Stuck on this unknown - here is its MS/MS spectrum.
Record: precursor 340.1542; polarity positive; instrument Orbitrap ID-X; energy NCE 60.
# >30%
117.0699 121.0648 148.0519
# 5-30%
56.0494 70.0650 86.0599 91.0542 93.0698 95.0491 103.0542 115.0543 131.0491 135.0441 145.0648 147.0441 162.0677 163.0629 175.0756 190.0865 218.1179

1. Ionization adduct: [M+H]+
2. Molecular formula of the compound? C20H21NO4
3. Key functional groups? amide; benzene ring; pyrrolidine
4. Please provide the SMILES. CC(Oc1ccccc1)C(=O)N1CCC(c2ccc3c(c2)OCO3)C1
